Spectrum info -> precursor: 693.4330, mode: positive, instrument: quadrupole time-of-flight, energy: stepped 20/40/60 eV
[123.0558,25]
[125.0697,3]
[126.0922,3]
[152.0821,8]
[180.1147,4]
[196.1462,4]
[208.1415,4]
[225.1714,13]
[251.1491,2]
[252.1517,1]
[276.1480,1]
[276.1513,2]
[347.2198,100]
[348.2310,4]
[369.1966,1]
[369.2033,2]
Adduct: [2M+H]+
Neutral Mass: 346.2117
Formula: C17H26N6O2
Smiles: C(C)N1CCOC(CNC(=O)CCc2c[nH]cn2)C1c1ccnn1C
